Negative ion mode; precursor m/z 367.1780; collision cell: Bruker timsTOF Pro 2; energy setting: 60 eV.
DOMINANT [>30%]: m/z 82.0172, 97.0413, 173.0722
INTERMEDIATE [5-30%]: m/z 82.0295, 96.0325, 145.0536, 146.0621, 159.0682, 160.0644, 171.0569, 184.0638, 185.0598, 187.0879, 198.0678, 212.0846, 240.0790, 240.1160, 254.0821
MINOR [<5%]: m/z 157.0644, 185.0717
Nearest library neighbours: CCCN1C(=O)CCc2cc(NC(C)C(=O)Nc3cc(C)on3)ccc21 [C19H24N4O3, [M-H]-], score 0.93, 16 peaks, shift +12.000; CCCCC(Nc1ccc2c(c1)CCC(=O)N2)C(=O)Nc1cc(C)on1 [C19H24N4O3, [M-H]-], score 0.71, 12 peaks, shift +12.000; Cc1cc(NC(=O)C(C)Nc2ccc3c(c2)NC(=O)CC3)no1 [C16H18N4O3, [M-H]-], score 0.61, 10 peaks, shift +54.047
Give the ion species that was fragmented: [M-H]-
Formulas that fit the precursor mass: C17H33FO3S2 (-0.6 ppm), C20H24N4O3 (+1.2 ppm), C18H21FN8 (-5.6 ppm), C18H23F3N4O (+7.8 ppm); 60 CHNOPSFCl formulas within 10 ppm
What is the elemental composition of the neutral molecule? C20H24N4O3
Peak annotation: 173.0722 C10H9N2O-; 97.0413 C4H5N2O-; 82.0172 C3H2N2O-
Structural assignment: C1CC1CN1C(=O)CCc2cc(NC(C)C(=O)Nc3cc(C)on3)ccc21
What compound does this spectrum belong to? 2-{[1-(cyclopropylmethyl)-2-oxo-1,2,3,4-tetrahydroquinolin-6-yl]amino}-N-(5-methyl-1,2-oxazol-3-yl)propanamide
